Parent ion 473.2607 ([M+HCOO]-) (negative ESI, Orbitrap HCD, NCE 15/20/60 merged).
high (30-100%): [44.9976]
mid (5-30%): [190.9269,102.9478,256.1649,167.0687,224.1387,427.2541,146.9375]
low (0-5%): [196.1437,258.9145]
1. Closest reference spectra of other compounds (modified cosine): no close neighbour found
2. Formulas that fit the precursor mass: C22H43Cl2FO2 (+0.2 ppm), C20H36N4O6 (-2.3 ppm), C24H36N4OS (+3.5 ppm), C23H38ClFN2O2 (+4.5 ppm); 36 CHNOPSFCl formulas within 5 ppm
3. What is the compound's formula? C20H36N4O6
4. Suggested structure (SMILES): CCC(C)C(NC(=O)N1CCN(C(=O)NC(C(=O)OC)C(C)CC)CC1)C(=O)OC
